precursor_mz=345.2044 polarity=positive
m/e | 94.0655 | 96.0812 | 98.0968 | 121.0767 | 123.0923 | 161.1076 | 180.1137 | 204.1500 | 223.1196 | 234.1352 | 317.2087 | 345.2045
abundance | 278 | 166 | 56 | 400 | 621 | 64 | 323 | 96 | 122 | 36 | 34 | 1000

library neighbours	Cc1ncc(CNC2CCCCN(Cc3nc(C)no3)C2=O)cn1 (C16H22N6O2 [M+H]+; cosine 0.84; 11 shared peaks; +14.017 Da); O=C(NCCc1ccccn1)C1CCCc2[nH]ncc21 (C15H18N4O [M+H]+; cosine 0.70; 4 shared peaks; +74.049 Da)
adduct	[M+H]+
formula	C17H24N6O2
fragments	180.1137 C9H14N3O+, 123.0923 C7H11N2+, 121.0767 C7H9N2+
smiles	CCc1ncc(CNC2CCCCN(Cc3nc(C)no3)C2=O)cn1
instrument	Bruker timsTOF Pro 2
collision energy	stepped 20/40/60 eV
ccs	174.9
